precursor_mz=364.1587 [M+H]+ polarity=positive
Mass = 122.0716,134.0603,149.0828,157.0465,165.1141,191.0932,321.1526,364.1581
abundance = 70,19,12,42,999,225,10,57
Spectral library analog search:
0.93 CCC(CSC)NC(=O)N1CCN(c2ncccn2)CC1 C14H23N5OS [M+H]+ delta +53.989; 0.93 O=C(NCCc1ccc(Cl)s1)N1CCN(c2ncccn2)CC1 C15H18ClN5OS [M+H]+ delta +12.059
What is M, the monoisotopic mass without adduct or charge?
363.1507
What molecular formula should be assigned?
C17H19F2N5O2
Annotate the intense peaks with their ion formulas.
191.0932 C9H11N4O+; 157.0465 C8H7F2O+; 122.0716 C6H8N3+
Number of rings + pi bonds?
10
Structure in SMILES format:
O=C(NCc1ccccc1OC(F)F)N1CCN(c2ncccn2)CC1
Which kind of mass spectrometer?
Bruker timsTOF Pro 2
CE:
20 eV
Collision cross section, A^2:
171.5
